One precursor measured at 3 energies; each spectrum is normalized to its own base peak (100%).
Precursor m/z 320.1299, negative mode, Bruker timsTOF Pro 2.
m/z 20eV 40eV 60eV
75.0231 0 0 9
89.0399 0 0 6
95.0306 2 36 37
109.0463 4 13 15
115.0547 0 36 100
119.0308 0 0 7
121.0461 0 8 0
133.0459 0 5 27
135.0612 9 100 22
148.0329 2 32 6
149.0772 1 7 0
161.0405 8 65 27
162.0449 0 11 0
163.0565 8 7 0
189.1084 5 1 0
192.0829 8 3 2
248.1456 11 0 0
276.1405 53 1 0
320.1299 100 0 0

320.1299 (C17H19FNO4-) is most intense at low collision energy but is overtaken by 115.0547 (C9H7-) at high collision energy.
adduct	[M-H]-
formula	C17H20FNO4
smiles	O=C(O)CN(C(=O)C1CC1c1cccc(F)c1)C1CCOCC1
